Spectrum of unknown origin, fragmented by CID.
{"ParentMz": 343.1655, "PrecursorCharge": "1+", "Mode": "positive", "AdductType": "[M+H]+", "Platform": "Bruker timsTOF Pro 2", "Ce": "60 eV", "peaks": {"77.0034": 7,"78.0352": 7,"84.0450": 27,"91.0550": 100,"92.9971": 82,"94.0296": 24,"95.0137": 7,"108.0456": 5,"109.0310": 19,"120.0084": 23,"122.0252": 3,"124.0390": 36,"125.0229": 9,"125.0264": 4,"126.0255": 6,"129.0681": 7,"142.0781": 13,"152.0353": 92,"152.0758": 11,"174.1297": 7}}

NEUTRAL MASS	342.1580
PRECURSOR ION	C19H23N2O4+
FRAGMENTS	152.0353 C7H6NO3+, 92.9971 C5HO2+, 91.0550 C7H7+
FORMULA	C19H22N2O4
RDBE	10
GROUPS	amide; alcohol; methoxy; benzene ring; pyridine; piperidine
SMILES	COc1cc(=O)[nH]cc1C(=O)N1CCCC(CO)(c2ccccc2)C1
